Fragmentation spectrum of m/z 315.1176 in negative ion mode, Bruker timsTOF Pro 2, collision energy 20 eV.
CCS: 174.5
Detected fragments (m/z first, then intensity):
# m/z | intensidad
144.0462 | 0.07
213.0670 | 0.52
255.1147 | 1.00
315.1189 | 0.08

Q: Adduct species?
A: [M-H]-
Q: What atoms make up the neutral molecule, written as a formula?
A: C17H20N2O2S
Q: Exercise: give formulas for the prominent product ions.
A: 255.1147 C15H15N2O2-, 213.0670 C12H9N2O2-, 144.0462 C9H6NO-
Q: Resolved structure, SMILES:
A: CC(C)C1CN(C(=O)c2cc3ccccc3c(=O)[nH]2)CCS1
Q: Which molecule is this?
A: 3-[2-(propan-2-yl)thiomorpholine-4-carbonyl]-1,2-dihydroisoquinolin-1-one
